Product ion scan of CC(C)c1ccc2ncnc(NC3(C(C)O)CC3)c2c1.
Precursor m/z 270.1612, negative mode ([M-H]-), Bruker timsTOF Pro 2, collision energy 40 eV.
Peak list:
Low (below 5%):
240.1143 [C14H14N3O-]
Mid (5-30%):
155.0615 [C10H7N2-],159.0924 [C10H11N2-],170.0715 [C10H8N3-],183.0925 [C12H11N2-],184.0897 [C11H10N3-],185.1082,187.0870,199.0874 [C12H11N2O-],199.1241,210.1041 [C13H12N3-],226.0982 [C13H12N3O-],226.1363 [C14H16N3-],241.1221 [C14H15N3O-]
High (above 30% of base peak):
144.0813,182.0727 [C11H8N3-],186.1039 [C11H12N3-],197.0963
